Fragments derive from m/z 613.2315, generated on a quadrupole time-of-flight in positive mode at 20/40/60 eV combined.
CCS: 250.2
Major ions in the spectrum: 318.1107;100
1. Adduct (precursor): [2M+Na]+
2. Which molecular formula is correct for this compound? C18H17NO3
